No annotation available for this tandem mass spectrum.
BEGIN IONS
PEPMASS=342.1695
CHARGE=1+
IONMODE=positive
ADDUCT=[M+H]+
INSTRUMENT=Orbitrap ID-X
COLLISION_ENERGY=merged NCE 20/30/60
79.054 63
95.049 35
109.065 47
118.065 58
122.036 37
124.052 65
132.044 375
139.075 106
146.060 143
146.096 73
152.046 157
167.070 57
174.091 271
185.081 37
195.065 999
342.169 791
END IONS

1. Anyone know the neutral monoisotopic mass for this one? 341.1627
2. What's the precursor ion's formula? C20H24NO4+
3. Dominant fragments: 195.065 C10H11O4+; 174.091 C11H12NO+; 132.044 C8H6NO+
4. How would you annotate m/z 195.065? C10H11O4+
5. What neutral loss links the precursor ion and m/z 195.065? C10H13N
6. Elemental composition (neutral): C20H23NO4
7. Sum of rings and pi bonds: 10
8. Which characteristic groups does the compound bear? amide, methoxy, benzene ring
9. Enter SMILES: COc1cc(C(=O)N2c3ccccc3CCC2C)cc(OC)c1OC
